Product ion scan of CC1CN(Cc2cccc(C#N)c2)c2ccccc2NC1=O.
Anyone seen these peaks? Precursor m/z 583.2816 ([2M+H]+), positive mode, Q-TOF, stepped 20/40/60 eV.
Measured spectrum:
mass/charge: 119.0607 120.0686 236.1185 292.1448
Relative: 0.117 0.174 0.304 1.000
ann: [C7H7N2+] [C7H8N2+] [C15H14N3+] [C18H18N3O+]
CCS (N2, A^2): 236.5
